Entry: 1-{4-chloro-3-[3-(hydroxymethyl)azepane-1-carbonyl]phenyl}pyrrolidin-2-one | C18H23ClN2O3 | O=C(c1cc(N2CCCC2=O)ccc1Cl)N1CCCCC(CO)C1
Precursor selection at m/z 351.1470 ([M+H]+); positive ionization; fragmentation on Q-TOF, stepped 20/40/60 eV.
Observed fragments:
130.066 8 C9H8N+
138.011 7 C7H5ClN+
166.006 11 C8H5ClNO+
194.038 40 C10H9ClNO+
222.032 100 C11H9ClNO2+
351.147 63 C18H24ClN2O3+
CCS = 180.5
